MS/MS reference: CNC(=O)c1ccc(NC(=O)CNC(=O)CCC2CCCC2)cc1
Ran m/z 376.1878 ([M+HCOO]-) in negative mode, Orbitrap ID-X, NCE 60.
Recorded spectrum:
mz = { 41.9981,44.9978,92.0503,149.0719,180.1030,206.0936 };
y = { 3,3,69,100,3,54 };
annotation = ["CNO-","","C6H6N-","C8H9N2O-","C10H14NO2-","C10H12N3O2-"]
